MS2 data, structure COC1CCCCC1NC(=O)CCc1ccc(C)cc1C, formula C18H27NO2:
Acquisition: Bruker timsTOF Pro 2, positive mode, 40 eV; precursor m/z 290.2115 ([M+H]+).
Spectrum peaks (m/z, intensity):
79.055 7
81.071 29
91.055 6
98.097 61
119.086 100
130.124 3
133.102 13
CCS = 165.6
